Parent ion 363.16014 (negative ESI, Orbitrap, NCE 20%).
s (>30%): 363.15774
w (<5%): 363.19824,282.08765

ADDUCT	[M-H]-
FORMULA	C23H24O4
CLASS	Benzenoids > Benzene and substituted derivatives > Benzophenones
NAME	Clusiacitran A
SMILES	C(=O)(c1ccccc1)c1c(O)cc2c3c1OC(C)(C)C1CCC(C)(CC31)O2
REPORTED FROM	Clusia multiflora
